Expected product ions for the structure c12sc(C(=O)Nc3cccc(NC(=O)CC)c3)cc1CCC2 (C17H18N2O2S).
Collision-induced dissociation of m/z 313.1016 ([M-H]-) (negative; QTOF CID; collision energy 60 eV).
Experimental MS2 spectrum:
High (> 30 %):
123.027 / 133.041
Mid (5–30 %):
120.004 / 121.012
Low (≤ 5 %):
69.988 / 93.989 / 96.005 / 134.036 / 146.060
